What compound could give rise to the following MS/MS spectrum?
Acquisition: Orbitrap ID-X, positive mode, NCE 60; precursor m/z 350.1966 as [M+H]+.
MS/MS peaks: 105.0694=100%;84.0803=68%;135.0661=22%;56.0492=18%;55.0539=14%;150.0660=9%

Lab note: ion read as [M+H]+, so M = 350.1966 - 1.0073 = 349.1893 Da.
Against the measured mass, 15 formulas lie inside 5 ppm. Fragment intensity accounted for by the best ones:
C15H23F4N5 +1.0 ppm, 96%
C20H23N5O -2.7 ppm, 100%
C12H25ClFN9 -3.5 ppm, 91%
Consensus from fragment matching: C20H23N5O (-2.7 ppm error, RDBE 12).
Consistent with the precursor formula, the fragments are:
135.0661 C6H7N4+, loss of C14H17NO
105.0694 C8H9+, loss of C12H15N5O
84.0803 C5H10N+, loss of C15H14N4O; tetrahydropyridinium (piperidine type)
56.0492 C3H6N+, loss of C17H18N4O
55.0539 C4H7+, loss of C16H17N5O
For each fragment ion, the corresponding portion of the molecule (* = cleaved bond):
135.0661 *Nc1cccn2ncnc12
105.0694 *C(C)c1ccccc1
84.0803 *C1CCN(*)CC1
The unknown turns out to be 2-PHENYL-1-[4-({[1,2,4]TRIAZOLO[1,5-A]PYRIDIN-8-YL}AMINO)PIPERIDIN-1-YL]PROPAN-1-ONE; its formula is C20H23N5O and its SMILES is CC(C(=O)N1CCC(Nc2cccn3ncnc23)CC1)c1ccccc1.
Any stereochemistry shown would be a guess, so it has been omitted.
